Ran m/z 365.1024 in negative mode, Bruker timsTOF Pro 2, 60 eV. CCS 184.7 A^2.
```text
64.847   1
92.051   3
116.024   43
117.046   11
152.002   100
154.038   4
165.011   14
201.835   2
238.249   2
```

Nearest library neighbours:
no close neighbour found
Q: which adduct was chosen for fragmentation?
[M+HCOO]-
Which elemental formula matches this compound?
C15H17ClN4O2
Q: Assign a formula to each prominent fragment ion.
152.002 C6H3ClN3-; 117.046 C7H5N2-; 116.024 C6H2N3-; 92.051 C6H6N-
Can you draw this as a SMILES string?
CNC(=O)C12CCOCC1CN(c1ncc(C#N)cc1Cl)C2
